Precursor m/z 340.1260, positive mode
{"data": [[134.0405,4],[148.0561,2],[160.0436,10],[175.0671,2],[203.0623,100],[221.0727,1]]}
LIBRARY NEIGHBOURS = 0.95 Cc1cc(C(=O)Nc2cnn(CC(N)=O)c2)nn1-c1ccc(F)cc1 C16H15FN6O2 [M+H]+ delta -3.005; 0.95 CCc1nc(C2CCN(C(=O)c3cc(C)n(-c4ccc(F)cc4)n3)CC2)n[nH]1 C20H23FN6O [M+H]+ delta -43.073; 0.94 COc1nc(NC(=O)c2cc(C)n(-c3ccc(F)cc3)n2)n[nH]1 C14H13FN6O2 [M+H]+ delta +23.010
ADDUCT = [M+H]+
NEUTRAL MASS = 339.1183
CANDIDATE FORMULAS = C19H15F2N3O (+1.2 ppm), C9H13F4N9O (+2.4 ppm), C16H19F2N3OS (-8.7 ppm); 63 CHNOPSFCl formulas within 10 ppm
FORMULA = C19H15F2N3O
PRECURSOR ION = C19H16F2N3O+
GROUPS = amide; benzene ring; pyrazole; aryl fluoride
SMILES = Cc1cc(C(=O)N2CCc3cc(F)ccc32)nn1-c1ccc(F)cc1
NAME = 5-fluoro-1-[1-(4-fluorophenyl)-5-methyl-1H-pyrazole-3-carbonyl]-2,3-dihydro-1H-indole
INSTRUMENT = Bruker timsTOF Pro 2
COLLISION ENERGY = 40 eV
CCS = 179.3
